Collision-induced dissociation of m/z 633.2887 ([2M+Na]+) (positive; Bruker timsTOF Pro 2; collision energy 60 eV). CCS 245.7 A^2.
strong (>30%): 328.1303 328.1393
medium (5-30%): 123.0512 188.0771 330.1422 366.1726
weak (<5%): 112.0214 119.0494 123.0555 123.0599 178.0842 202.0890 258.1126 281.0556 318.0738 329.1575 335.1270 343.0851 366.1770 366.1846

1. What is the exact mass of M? 305.1488
2. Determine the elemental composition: C14H19N5O3
3. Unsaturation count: 8
4. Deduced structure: CCn1cc(C(=O)N2CCOC(C)C2c2nc(C)no2)cn1
